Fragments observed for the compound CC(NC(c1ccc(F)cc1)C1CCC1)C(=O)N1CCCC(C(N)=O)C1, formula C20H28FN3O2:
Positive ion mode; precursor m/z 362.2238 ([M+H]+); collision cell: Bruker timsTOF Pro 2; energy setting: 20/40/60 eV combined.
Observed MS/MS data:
83.0295; 3
84.0810; 7
109.0453; 100
112.0762; 12
129.1028; 38
163.0924; 25
200.1402; 42
362.2241; 11
Collision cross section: 185.2
